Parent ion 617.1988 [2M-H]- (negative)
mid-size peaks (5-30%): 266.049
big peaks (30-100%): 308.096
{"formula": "C15H19NO4S", "smiles": "O=S(c1ccc(C(=O)N2CCCC2C(=O)O)cc1)C(C)C", "instrument": "Bruker timsTOF Pro 2", "collision_energy": "20 eV", "ccs": "235.6"}
